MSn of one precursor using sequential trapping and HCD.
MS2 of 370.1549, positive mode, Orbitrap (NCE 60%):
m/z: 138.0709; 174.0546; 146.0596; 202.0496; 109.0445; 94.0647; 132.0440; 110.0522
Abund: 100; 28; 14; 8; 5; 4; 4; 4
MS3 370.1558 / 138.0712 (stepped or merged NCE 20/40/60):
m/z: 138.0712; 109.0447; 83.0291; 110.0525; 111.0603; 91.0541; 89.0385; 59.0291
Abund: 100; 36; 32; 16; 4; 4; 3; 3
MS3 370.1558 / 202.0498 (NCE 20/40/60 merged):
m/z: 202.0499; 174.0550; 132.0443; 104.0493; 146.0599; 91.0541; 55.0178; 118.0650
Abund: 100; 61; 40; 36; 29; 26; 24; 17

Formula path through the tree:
C20H21FN3O3+, minus C12H12N2O3 gives C8H9FN+
C20H21FN3O3+, minus C9H13FN2 gives C11H8NO3+
Give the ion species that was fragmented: [M+H]+
Chemical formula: C20H20FN3O3
Any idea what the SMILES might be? c1cc(F)c(C)cc1N1CC(C(=O)Nc2cccc(C(=O)NC)c2)CC1=O
